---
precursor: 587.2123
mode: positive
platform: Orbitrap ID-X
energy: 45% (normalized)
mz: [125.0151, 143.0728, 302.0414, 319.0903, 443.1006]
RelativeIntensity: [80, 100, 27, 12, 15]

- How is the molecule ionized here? [M+H]+
- Formulas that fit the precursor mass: C34H35ClN2O3S (-1.1 ppm), C33H32F2N4S2 (+2.4 ppm), C22H32FN8O8P (-2.5 ppm), C40H30N2OS (-4.9 ppm); 354 CHNOPSFCl formulas within 5 ppm
- Which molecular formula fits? C34H35ClN2O3S
- What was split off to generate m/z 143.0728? C24H27ClNO3S
- Can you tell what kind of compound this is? Organoheterocyclic compounds / Quinolines and derivatives
- Predicted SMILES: CC(C)(C)Sc1c(CC(C)(C)C(=O)O)n(Cc2ccc(Cl)cc2)c2ccc(OCc3ccc4ccccc4n3)cc12
- Compound: Quiflapon
